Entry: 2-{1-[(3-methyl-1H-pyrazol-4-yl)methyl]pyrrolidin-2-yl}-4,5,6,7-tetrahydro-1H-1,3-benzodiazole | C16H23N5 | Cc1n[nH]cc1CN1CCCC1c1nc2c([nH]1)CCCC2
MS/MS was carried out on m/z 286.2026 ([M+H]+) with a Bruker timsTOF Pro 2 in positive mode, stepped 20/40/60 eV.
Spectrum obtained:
{95.061, 999}[C5H7N2+] {123.092, 850}[C7H11N2+] {192.150, 708}[C11H18N3+] {164.119, 668}[C9H14N3+] {286.204, 364}[C16H24N5+] {175.124, 122}[C11H15N2+] {70.066, 102}[C4H8N+] {163.123, 72}[C10H15N2+]
CCS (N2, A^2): 167.4
